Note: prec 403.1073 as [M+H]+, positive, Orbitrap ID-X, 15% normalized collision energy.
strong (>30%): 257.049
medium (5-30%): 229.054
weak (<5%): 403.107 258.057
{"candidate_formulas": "C19H19F4O3P (-1.9 ppm), C19H14N8OS (-2.7 ppm), C10H22F3N2O9P (-3.7 ppm), C19H19FN4OS2 (+4.0 ppm), C14H26O9S2 (-4.5 ppm); 105 CHNOPSFCl formulas within 5 ppm", "formula": "C19H14N8OS", "smiles": "O=c1cc(CSc2nnnn2-c2ccccc2)nc2nc(-c3ccccc3)[nH]n12"}
